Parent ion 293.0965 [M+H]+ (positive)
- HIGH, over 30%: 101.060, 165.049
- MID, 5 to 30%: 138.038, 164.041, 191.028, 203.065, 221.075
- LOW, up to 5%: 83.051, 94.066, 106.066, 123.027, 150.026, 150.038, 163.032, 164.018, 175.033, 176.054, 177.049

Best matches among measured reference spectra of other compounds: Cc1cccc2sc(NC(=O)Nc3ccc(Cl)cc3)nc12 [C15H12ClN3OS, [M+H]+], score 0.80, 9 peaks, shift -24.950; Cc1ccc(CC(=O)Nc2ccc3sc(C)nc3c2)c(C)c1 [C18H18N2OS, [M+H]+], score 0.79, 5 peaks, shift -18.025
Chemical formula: C14H16N2O3S
Formula, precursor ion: C14H17N2O3S+
Single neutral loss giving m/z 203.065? C3H6O3
Which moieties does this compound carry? amide; benzene ring; thiazole
Name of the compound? rac-(2R,3R)-3-methyl-N-(6-methyl-1,3-benzothiazol-2-yl)-1,4-dioxane-2-carboxamide
Top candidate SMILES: Cc1ccc2nc(NC(=O)C3OCCOC3C)sc2c1
MS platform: Bruker timsTOF Pro 2
CE: 40 eV
Collision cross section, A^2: 167.3
